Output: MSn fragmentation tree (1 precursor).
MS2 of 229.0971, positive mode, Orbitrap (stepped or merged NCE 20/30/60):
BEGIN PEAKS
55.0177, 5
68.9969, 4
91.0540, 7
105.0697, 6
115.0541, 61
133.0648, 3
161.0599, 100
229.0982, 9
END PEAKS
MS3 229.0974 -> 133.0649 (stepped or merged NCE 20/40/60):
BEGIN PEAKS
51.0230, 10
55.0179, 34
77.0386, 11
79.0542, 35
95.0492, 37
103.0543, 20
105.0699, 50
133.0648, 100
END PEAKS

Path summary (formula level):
C13H13N2O2+ -(C4H4N2O)-> C9H9O+
1. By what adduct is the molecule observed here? [M+H]+
2. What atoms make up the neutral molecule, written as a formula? C13H12N2O2
3. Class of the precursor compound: Phenylpropanoids and polyketides > Cinnamic acids and derivatives > Cinnamic acids
4. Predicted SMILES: O=C(O)C=Cc1ccc(Cn2ccnc2)cc1
5. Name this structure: ozagrel
